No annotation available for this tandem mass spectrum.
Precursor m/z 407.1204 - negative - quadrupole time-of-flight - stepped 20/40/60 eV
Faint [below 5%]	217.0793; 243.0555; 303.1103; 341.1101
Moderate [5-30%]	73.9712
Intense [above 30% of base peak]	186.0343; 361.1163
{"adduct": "[M+HCOO]-", "fragments": "361.1163 C14H19F2N4O3S-, 186.0343 C6H8N3O2S-", "formula": "C14H20F2N4O3S", "smiles": "O=C(COc1nsnc1N1CCOCC1)NCC1CCCC1(F)F", "name": "N-[(2,2-difluorocyclopentyl)methyl]-2-{[4-(morpholin-4-yl)-1,2,5-thiadiazol-3-yl]oxy}acetamide"}
